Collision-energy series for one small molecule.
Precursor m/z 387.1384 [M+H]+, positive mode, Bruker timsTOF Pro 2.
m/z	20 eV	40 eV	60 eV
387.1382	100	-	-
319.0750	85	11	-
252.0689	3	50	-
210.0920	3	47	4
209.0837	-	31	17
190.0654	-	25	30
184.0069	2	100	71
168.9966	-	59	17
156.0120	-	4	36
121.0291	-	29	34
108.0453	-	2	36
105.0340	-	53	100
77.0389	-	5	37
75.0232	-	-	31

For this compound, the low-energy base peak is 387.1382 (C20H23N2O4S+) and the high-energy base peak is 105.0340 (C7H5O+).
1. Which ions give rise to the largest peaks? 319.0750 C15H15N2O4S+; 252.0689 C12H14NO3S+; 210.0920 C14H12NO+; 190.0654 C14H8N+; 184.0069 C7H6NO3S+; 168.9966 C7H5O3S+; 156.0120 C6H6NO2S+; 105.0340 C7H5O+
2. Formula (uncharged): C20H22N2O4S
3. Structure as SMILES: O=C(Nc1ccc2c(c1)COC2)c1cccc(S(=O)(=O)NC2CCCC2)c1
